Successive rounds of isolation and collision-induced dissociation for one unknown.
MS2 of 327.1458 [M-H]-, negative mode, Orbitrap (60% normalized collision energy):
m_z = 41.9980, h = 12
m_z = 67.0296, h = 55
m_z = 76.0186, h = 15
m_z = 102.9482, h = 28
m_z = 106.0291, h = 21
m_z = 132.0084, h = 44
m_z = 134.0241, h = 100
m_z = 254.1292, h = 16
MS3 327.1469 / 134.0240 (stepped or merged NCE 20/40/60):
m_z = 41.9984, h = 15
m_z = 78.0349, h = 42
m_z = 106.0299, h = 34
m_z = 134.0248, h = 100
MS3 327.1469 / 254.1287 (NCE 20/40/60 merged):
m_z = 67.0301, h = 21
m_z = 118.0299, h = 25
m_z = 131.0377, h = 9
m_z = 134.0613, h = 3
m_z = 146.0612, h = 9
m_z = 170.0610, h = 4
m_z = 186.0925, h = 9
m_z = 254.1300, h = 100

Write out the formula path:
C17H19N4O3-, minus C10H15N3O gives C7H4NO2-
C17H19N4O3-, minus C2H3NO2 gives C15H16N3O-
- What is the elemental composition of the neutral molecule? C17H20N4O3
- Structure, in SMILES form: O=C(Nc1ccc2c(c1)OCO2)N1CCC(Cn2cccn2)CC1
